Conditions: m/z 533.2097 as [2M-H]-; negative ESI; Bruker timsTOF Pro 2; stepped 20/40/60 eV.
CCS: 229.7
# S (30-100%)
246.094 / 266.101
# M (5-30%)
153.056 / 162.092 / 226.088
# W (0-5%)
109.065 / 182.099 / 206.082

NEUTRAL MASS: 267.1082
FORMULA: C11H16F3NO3
PRECURSOR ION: C22H31F6N2O6-
SMILES: CN(CC(F)(F)F)C(=O)C1CCCC(C(=O)O)C1
